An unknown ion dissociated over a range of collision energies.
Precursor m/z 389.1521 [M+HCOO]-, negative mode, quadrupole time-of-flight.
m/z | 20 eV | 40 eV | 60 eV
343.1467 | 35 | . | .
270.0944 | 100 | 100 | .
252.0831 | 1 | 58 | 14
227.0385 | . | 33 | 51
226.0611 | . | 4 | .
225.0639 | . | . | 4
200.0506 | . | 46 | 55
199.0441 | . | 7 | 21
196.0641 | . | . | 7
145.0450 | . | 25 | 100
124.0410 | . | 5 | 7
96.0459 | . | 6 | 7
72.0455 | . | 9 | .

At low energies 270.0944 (C16H13FNO2-) dominates the spectrum; 145.0450 (C10H6F-) does so at high energies.
1. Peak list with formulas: 343.1467 C19H20FN2O3-; 270.0944 C16H13FNO2-; 252.0831 C16H11FNO-; 199.0441 C12H6FNO-; 145.0450 C10H6F-
2. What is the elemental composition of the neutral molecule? C19H21FN2O3
3. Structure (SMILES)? CNC(=O)CC1(O)CCCN(C(=O)c2ccc(F)c3ccccc23)C1
